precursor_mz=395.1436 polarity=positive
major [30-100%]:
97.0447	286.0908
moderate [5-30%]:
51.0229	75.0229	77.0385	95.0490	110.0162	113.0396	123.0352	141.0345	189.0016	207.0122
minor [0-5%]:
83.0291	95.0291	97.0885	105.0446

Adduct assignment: [M+H]+. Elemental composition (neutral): C19H23FN2O4S. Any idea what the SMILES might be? COc1ccc(F)cc1S(=O)(=O)N1CCC(COc2ncccc2C)CC1. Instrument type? Orbitrap ID-X, MSn scans merged into one pseudo-MS2. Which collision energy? merged NCE 15/20/40/60.
